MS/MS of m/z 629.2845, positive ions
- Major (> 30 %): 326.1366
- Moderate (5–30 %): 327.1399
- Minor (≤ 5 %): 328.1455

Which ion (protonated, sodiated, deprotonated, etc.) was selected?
[2M+Na]+
Anyone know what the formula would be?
C17H21NO4
Instrument:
Bruker timsTOF Pro 2
Collision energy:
40 eV
CCS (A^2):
243.2
